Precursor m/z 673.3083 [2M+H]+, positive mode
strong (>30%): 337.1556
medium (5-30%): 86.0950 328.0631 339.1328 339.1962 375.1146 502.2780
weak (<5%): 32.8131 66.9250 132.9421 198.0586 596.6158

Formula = C17H24N2O3S
Precursor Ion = C34H49N4O6S2+
Smiles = O=C(NCCS(=O)(=O)NCC1CCC1)C1CC1c1ccccc1
Instrument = Bruker timsTOF Pro 2
Collision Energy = 20 eV
Ccs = 247.9
